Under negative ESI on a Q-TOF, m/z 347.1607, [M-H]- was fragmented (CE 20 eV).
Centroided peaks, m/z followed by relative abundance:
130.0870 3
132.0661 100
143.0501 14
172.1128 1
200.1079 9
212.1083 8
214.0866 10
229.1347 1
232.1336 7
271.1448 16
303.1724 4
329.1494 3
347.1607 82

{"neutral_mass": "348.1685", "precursor_ion": "C18H23N2O5-", "fragments": "303.1724 C17H23N2O3-, 271.1448 C16H19N2O2-, 232.1336 C14H18NO2-, 214.0866 C13H12NO2-, 212.1083 C14H14NO-, 200.1079 C13H14NO-, 143.0501 C10H7O-, 132.0661 C5H10NO3-", "neutral_losses": "CO2 (carbon dioxide) to 303.1724", "formula": "C18H24N2O5", "rdbe": "8", "groups": "carboxylic acid; amide; methoxy; benzene ring", "smiles": "COCCN(CC(=O)O)C(=O)CC1c2ccccc2CCN1C(C)=O"}
